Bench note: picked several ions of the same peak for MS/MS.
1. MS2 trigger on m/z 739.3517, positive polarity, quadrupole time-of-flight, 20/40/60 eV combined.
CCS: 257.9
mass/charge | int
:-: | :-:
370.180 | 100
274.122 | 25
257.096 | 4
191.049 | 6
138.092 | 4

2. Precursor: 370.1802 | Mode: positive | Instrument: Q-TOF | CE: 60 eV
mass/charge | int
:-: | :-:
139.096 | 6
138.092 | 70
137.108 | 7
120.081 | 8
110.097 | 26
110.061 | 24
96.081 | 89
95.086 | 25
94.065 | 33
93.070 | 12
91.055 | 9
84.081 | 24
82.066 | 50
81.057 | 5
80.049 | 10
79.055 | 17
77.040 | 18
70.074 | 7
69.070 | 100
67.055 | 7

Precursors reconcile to 369.1722 from 739.3517 as [2M+H]+; 369.1729 from 370.1802 as [M+H]+.
Suggest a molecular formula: C17H27N3O4S
Can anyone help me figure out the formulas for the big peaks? from the [2M+H]+ precursor, 370.180 C17H28N3O4S+; 138.092 C8H12NO+
Top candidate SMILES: C1(C(=O)N2CC(S(=O)(=O)NC3CCC(=O)NC34CCC4)C2)CCCC1
Which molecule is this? 1-cyclopentanecarbonyl-N-{6-oxo-5-azaspiro[3.5]nonan-9-yl}azetidine-3-sulfonamide
